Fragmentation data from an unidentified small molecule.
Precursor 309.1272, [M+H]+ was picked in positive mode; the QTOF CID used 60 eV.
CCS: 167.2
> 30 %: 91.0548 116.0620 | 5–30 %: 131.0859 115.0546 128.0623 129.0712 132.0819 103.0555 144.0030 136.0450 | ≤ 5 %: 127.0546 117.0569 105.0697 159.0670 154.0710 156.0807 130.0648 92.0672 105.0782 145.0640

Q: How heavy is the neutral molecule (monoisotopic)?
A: 308.1195
Q: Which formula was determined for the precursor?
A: C15H21N2O3S+
Q: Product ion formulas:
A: 131.0859 C10H11+; 116.0620 C9H8+; 91.0548 C7H7+
Q: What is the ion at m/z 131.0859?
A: C10H11+
Q: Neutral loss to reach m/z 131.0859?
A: C5H10N2O3S
Q: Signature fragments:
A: 91.0548 = benzyl/tropylium
Q: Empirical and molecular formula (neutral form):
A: C15H20N2O3S
Q: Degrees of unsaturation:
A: 7
Q: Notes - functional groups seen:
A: urea, benzene ring
Q: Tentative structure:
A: CC1c2ccccc2CCN1C(=O)N1CCS(=O)(=O)CC1
